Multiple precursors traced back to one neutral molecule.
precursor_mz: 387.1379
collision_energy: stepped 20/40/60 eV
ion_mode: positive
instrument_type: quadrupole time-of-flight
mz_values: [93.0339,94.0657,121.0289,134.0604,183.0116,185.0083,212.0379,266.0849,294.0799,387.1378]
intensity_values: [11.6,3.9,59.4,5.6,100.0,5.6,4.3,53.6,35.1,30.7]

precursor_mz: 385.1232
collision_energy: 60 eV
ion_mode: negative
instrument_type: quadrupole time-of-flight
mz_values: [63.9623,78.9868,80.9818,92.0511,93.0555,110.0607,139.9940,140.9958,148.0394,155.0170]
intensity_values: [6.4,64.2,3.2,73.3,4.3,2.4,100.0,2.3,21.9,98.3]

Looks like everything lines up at 386.1306 from 387.1379 as [M+H]+; 386.1305 from 385.1232 as [M-H]- neutral.
1. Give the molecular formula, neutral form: C20H22N2O4S
2. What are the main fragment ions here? from the [M+H]+ precursor, 294.0799 C14H16NO4S+; 266.0849 C13H16NO3S+; 183.0116 C8H7O3S+; 121.0289 C7H5O2+; 93.0339 C6H5O+
3. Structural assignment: N1(C(=O)c2ccc(S(C)(=O)=O)cc2)CCCC(C(=O)Nc2ccccc2)C1
